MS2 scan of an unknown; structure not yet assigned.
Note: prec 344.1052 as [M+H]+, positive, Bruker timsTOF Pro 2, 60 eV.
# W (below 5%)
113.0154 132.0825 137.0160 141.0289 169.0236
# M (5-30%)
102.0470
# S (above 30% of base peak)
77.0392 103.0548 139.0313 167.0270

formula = C19H18ClNO3
smiles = Cc1cc(Cl)c(C(=O)N2CCC(C(=O)O)c3ccccc32)cc1C
